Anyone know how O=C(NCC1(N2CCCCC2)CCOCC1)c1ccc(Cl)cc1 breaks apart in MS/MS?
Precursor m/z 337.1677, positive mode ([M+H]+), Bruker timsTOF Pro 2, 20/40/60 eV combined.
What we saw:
- 69.0701,36
- 75.0229,28
- 79.0544,36
- 86.0966,642
- 96.0812,42
- 97.0653,374
- 111.0000,349
- 138.9952,1000
- 156.0218,40
- 222.0689,62
- 252.0792,354
- 337.1688,804
CCS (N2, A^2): 181.4
